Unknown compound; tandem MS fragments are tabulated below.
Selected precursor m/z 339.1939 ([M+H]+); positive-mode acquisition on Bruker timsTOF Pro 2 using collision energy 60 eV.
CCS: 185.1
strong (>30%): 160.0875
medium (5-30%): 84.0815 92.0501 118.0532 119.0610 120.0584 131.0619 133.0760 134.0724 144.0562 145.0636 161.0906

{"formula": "C18H22N6O", "smiles": "Cc1cc(C(=O)N2CCCCC2c2ncc[nH]2)c2c(C)nn(C)c2n1"}
